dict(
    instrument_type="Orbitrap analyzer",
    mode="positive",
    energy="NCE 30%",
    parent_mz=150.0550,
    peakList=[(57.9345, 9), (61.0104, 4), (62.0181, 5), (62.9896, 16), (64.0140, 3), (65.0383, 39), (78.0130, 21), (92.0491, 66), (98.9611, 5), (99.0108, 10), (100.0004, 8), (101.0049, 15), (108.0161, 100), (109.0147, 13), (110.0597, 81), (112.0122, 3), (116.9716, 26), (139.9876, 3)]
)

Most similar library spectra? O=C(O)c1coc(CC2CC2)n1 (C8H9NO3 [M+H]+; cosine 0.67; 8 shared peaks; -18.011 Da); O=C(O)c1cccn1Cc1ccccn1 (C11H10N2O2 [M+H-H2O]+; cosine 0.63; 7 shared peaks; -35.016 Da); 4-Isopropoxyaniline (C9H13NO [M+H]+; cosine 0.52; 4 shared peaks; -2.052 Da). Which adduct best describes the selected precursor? [M+H-H2O]+. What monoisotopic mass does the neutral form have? 167.0582. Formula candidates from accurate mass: C8H9NO3 (+0.3 ppm), C6H11F2NS (+1.6 ppm). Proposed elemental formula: C8H9NO3. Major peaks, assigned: 110.0597 C6H8NO+; 99.0108 C7HN+; 92.0491 C6H6N+. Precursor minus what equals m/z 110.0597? C2O. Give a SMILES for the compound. COc1cc(C)cnc1C(=O)O.
